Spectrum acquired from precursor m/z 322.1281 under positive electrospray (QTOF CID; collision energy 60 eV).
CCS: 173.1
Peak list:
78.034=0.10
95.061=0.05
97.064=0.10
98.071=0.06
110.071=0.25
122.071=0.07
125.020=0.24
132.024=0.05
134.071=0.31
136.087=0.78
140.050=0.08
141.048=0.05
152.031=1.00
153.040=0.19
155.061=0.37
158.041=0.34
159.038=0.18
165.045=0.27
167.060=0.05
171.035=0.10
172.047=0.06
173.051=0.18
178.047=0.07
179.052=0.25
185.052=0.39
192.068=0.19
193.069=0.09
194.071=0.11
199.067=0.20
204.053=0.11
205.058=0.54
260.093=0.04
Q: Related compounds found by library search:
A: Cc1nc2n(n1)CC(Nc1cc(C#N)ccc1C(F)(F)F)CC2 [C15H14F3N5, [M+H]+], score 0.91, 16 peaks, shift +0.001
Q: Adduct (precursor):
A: [M+H]+
Q: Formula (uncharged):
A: C15H14F3N5
Q: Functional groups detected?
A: aniline nitrogen, nitrile, benzene ring, trifluoromethyl
Q: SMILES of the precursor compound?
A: Cc1nc2n(n1)CC(Nc1ccc(C(F)(F)F)c(C#N)c1)CC2
